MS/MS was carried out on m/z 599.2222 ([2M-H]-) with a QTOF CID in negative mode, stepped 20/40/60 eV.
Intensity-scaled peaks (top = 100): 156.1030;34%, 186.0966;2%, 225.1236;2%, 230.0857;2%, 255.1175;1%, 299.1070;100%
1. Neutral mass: 300.1144
2. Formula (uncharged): C13H20N2O4S
3. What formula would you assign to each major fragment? 299.1070 C13H19N2O4S-; 156.1030 C8H14NO2-
4. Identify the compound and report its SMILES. O=C(O)CCC1CCCCN1C(=O)CN1CSCC1=O
5. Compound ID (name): 3-{1-[2-(4-oxo-1,3-thiazolidin-3-yl)acetyl]piperidin-2-yl}propanoic acid
